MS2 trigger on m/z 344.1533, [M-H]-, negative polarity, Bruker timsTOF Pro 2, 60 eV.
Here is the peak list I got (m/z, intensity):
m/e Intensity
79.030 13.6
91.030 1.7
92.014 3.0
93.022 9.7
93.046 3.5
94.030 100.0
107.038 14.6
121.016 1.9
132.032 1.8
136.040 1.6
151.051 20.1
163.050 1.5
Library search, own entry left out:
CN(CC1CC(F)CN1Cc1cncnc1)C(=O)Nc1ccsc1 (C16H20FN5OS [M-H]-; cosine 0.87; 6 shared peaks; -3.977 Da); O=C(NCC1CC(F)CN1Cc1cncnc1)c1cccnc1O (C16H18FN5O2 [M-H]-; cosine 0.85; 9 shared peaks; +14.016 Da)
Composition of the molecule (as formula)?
C17H20FN5O2
What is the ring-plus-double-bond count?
10
Detected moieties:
amide; tertiary amine; pyridine; pyrrolidine; pyrimidine
Inferred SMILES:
c1ncncc1CN1CC(F)CC1CN(C)C(=O)c1cccnc1O
